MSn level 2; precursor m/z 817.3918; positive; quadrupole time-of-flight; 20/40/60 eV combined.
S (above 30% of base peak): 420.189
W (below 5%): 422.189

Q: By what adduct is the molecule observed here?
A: [2M+Na]+
Q: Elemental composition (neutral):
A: C22H27N3O4
Q: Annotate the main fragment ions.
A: 420.189 C22H27N3NaO4+
